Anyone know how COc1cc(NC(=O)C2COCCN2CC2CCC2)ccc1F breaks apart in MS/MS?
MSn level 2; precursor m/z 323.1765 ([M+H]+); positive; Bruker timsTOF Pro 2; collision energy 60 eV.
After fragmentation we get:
- dominant (> 30 %): 86.0606 [C4H8NO+]
- intermediate (5–30 %): 154.1231 [C9H16NO+],69.0709 [C5H9+]
- minor (≤ 5 %): 111.0477 [C6H6FN+],100.0764 [C5H10NO+],68.0504 [C4H6N+]
